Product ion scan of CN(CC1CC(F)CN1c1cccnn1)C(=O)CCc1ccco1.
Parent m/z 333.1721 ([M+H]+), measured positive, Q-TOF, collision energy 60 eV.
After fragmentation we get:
- 160.088 | 1.000
- 180.094 | 0.698
- 96.082 | 0.128
- 81.034 | 0.118
- 132.058 | 0.108
- 80.050 | 0.100
- 133.073 | 0.064
- 120.057 | 0.063
- 134.073 | 0.051
- 81.058 | 0.049
- 108.056 | 0.045
- 81.046 | 0.039
- 94.066 | 0.037
- 119.061 | 0.030
